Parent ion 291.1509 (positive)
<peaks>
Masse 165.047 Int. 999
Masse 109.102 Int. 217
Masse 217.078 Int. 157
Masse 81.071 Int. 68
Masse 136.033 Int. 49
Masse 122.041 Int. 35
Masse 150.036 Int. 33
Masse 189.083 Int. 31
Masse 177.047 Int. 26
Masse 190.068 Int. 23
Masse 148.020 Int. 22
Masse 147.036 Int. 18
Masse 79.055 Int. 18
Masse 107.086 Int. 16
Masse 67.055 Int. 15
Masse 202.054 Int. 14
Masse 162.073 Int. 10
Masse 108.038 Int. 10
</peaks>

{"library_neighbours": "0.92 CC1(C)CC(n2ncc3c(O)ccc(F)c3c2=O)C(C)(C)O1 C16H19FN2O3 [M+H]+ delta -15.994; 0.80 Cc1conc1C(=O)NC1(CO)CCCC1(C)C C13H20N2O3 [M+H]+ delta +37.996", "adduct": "[M+H]+", "candidate_formulas": "C9H19FN8S (-0.4 ppm), C16H19FN2O2 (+2.0 ppm), C14H24FO3P (-3.7 ppm), C13H23FN2O2S (-9.7 ppm); 19 CHNOPSFCl formulas within 10 ppm", "formula": "C16H19FN2O2", "name": "6-fluoro-2-(2,2,5,5-tetramethyloxolan-3-yl)-1,2-dihydrophthalazin-1-one", "smiles": "CC1(C)CC(n2ncc3cc(F)ccc3c2=O)C(C)(C)O1", "instrument": "Bruker timsTOF Pro 2", "collision_energy": "40 eV", "ccs": "163.7"}
